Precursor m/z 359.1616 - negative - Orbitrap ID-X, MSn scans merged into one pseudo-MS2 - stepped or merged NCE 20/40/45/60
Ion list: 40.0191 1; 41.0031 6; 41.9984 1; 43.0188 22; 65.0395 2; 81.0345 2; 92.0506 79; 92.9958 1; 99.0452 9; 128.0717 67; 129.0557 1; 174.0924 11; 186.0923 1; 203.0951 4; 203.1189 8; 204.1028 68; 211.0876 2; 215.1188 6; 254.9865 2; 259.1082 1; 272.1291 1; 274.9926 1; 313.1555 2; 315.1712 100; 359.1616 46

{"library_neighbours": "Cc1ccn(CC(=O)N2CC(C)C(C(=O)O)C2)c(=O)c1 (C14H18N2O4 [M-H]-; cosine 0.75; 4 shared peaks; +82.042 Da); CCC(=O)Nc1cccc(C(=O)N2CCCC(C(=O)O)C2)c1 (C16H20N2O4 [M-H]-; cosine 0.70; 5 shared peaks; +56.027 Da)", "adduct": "[M-H]-", "candidate_formulas": "C19H24N2O5 (+1.0 ppm), C14H27F3N2O3S (-1.6 ppm), C16H25FN2O6 (-2.2 ppm), C16H28ClF3O3 (+2.7 ppm), C11H28N4O7S (+2.8 ppm); 34 CHNOPSFCl formulas within 5 ppm", "formula": "C19H24N2O5", "fragments": "315.1712 C18H23N2O3-, 204.1028 C12H14NO2-, 92.0506 C6H6N-", "neutral_losses": "CO2 (carbon dioxide) to 315.1712", "smiles": "O=C(O)C1CCN(C(=O)c2ccc(NC(=O)C3CCCOC3)cc2)CC1"}
